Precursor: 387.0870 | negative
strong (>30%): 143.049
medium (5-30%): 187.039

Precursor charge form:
[M-H]-
Which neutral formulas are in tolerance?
C11H16F4N6O3S (+0.5 ppm), C23H16O6 (-1.1 ppm), C24H20OS2 (-3.3 ppm); 86 CHNOPSFCl formulas within 5 ppm
Formula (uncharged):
C23H16O6
For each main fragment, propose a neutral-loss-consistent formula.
187.039 C11H7O3-
What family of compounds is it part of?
Naphthalenecarboxylic acids and derivatives
Give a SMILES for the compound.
O=C(O)c1cc2ccccc2c(Cc2c(O)c(C(=O)O)cc3ccccc23)c1O
So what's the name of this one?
Pamoic acid
MS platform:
Orbitrap ID-X
Which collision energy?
NCE 60%
